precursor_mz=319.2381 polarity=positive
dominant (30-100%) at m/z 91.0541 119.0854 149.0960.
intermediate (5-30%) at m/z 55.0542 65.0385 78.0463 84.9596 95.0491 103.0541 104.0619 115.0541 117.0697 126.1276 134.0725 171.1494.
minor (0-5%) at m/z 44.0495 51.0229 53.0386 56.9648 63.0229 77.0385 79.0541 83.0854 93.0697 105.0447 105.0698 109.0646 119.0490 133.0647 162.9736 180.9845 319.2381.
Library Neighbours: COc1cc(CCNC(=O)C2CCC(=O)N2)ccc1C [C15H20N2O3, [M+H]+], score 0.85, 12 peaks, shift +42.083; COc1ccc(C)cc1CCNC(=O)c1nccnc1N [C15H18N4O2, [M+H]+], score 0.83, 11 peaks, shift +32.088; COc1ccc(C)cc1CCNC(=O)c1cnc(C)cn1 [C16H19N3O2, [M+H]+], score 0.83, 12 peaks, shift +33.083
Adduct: [M+H]+
Neutral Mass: 318.2307
Formula: C19H30N2O2
Diagnostic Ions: 91.0541 = benzyl/tropylium
Smiles: COc1ccc(C)cc1C(C)NC(=O)C(N)CC1CCCCC1
Instrument: Orbitrap ID-X, MSn scans merged into one pseudo-MS2
Collision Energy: NCE 15/20/40/60 merged
